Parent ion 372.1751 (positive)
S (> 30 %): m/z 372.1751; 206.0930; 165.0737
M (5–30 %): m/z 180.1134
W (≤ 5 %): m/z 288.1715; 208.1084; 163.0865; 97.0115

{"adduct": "[M+H]+", "neutral_mass": "371.1667", "formula": "C20H25N3O2S", "smiles": "CCn1cnc2c(c1=O)CCN(C(=O)C1(c3cccs3)CCCCC1)C2", "instrument": "Bruker timsTOF Pro 2", "collision_energy": "20 eV", "ccs": "185.9"}
